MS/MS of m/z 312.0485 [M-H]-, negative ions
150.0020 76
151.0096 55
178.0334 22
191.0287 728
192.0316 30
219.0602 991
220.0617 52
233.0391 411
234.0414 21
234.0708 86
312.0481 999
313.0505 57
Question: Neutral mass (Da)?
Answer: 313.0555
Question: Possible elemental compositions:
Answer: C12H7N7O4 (-0.6 ppm), C12H15N3O3S2 (+0.9 ppm), C17H9F2NO3 (+2.3 ppm), C7H7F4N7O3 (+3.6 ppm), C7H15F4N3O2S2 (+5.1 ppm); 65 CHNOPSFCl formulas within 10 ppm
Question: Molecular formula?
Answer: C12H15N3O3S2
Question: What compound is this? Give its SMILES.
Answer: CNS(=O)(=O)Cc1nc2sc3c(c2c(=O)[nH]1)CCCC3
Question: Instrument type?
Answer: Bruker timsTOF Pro 2
Question: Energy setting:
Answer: stepped 20/40/60 eV
Question: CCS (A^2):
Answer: 170.0
